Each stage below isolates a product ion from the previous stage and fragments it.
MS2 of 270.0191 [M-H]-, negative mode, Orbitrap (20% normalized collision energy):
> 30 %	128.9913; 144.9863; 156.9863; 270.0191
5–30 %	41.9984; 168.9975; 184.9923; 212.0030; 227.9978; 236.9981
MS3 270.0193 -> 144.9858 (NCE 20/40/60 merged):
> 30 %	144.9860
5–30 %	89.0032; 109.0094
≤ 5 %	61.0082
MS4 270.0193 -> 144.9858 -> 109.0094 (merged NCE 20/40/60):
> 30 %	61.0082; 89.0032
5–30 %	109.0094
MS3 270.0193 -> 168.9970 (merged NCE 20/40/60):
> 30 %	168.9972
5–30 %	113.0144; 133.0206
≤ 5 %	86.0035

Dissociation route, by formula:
C9H6ClFN5O2- -(C2H3N3O2)-> C7H3ClFN2-
1. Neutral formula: C9H7ClFN5O2
2. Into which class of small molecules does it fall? Benzenoids > Benzene and substituted derivatives > Halobenzenes
3. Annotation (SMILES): Nc1nonc1C(=Nc1ccc(F)c(Cl)c1)NO
